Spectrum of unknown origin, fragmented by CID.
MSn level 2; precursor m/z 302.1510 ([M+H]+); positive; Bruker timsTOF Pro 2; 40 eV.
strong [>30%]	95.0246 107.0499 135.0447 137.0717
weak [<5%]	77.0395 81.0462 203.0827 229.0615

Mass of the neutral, [M+H]+ basis: 302.1510 - 1.0073 = 301.1437 Da
Candidates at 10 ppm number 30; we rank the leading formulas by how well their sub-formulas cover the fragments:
C13H20FN3O4 -0.2 ppm, 100%
C9H19N9OS +1.3 ppm, 100%
C16H19N3O3 +3.6 ppm, 100%
Result: C16H19N3O3 (+3.6 ppm, RDBE 9). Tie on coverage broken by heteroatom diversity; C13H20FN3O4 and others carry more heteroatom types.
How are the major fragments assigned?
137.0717 C7H9N2O+, loss of C9H11NO2
135.0447 C8H7O2+, loss of C8H13N3O
107.0499 C7H7O+, loss of C9H13N3O2
95.0246 C4H3N2O+, loss of C12H17NO2
77.0395 C6H5+, loss of C10H15N3O3; phenyl
Assigned: 4-({N-methyl-1-[1-(propan-2-yl)-1H-pyrazol-3-yl]formamido}methyl)benzoic acid / C16H19N3O3 / CC(C)n1ccc(C(=O)N(C)Cc2ccc(C(=O)O)cc2)n1
